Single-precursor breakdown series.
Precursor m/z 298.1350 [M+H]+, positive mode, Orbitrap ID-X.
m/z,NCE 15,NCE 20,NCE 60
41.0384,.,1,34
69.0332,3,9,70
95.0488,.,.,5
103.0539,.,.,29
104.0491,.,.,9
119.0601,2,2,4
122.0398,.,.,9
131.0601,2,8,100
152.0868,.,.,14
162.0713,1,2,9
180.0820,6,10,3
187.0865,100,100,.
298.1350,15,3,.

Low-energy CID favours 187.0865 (C11H11N2O+), whereas high-energy CID favours 131.0601 (C8H7N2+).
{"fragments": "187.0865 C11H11N2O+; 180.0820 C10H11FNO+; 152.0868 C9H11FN+; 131.0601 C8H7N2+; 69.0332 C4H5O+; 41.0384 C3H5+", "formula": "C17H16FN3O", "smiles": "CC(Cn1ncc2ccccc21)C(=O)Nc1ccc(F)cc1"}
